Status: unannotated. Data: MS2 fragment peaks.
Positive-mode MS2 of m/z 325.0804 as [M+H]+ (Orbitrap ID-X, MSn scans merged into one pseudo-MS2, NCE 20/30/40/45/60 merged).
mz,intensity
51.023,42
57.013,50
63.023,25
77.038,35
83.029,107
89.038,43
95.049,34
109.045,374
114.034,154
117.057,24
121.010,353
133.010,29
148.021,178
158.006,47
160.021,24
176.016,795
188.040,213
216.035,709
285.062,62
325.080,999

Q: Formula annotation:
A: C18H13FN2OS
Q: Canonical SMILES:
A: N#CCSc1nccc2c(OCc3ccc(F)cc3)cccc12
